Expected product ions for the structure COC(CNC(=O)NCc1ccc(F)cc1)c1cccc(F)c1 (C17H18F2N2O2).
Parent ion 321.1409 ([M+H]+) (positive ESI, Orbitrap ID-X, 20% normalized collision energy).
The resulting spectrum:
138.071 : 100%
289.115 : 25%
170.097 : 10%
109.045 : 2%
